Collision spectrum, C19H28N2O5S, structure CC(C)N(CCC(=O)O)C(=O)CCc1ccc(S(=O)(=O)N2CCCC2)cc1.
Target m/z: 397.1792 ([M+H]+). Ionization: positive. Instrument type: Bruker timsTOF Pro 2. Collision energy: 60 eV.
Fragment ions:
moz: 70.066; ab: 17; ion: C4H8N+ / moz: 72.045; ab: 15; ion: C3H6NO+ / moz: 72.082; ab: 43; ion: C4H10N+ / moz: 77.040; ab: 8; ion: C6H5+ / moz: 79.055; ab: 6; ion: C6H7+ / moz: 90.056; ab: 12; ion: C3H8NO2+ / moz: 98.024; ab: 5; ion: C4H4NO2+ / moz: 103.055; ab: 35; ion: C8H7+ /
moz: 105.071; ab: 23; ion: C8H9+ / moz: 107.050; ab: 7; ion: C7H7O+ / moz: 114.092; ab: 14; ion: C6H12NO+ / moz: 118.066; ab: 7 / moz: 131.050; ab: 12; ion: C9H7O+ / moz: 132.081; ab: 5 / moz: 132.102; ab: 22; ion: C6H14NO2+ / moz: 134.027; ab: 20; ion: C4H8NO2S+ /
moz: 160.113; ab: 100; ion: C11H14N+ / moz: 172.113; ab: 14; ion: C12H14N+ / moz: 174.128; ab: 57; ion: C12H16N+ / moz: 186.129; ab: 19; ion: C13H16N+
CCS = 182.5
